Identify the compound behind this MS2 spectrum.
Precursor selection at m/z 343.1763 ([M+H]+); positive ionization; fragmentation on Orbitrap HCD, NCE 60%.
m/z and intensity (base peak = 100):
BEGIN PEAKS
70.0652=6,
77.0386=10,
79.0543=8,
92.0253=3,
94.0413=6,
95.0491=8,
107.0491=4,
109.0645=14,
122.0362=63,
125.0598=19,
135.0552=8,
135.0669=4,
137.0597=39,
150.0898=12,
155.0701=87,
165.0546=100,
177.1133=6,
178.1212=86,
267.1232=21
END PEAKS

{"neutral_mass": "342.1692", "precursor_ion": "C18H23N4O3+", "fragments": "267.1232 C15H15N4O+, 178.1212 C9H14N4+, 165.0546 C9H9O3+, 150.0898 C7H10N4+, 137.0597 C8H9O2+, 125.0598 C7H9O2+, 122.0362 C7H6O2+, 109.0645 C7H9O+", "diagnostic_ions": "77.0386 = phenyl, 70.0652 = pyrrolinium (proline/pyrrolidine immonium)", "formula": "C18H22N4O3", "rdbe": "10", "groups": "amide; methoxy; aniline nitrogen; benzene ring; pyrrolidine; pyrimidine", "smiles": "COc1cc(OC)cc(C(=O)NCc2ccnc(N3CCCC3)n2)c1"}
